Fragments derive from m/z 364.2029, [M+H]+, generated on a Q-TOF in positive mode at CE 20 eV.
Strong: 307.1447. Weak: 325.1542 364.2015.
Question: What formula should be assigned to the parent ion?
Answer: C22H26N3O2+
Question: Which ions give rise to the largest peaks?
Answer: 307.1447 C19H19N2O2+
Question: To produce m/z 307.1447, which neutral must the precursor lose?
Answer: C3H7N
Question: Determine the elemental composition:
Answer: C22H25N3O2
Question: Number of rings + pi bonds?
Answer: 12
Question: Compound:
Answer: N-cyclopropyl-4-methyl-3-{[1-(4-methylphenyl)-2-oxopyrrolidin-3-yl]amino}benzamide
Question: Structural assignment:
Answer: Cc1ccc(N2CCC(Nc3cc(C(=O)NC4CC4)ccc3C)C2=O)cc1
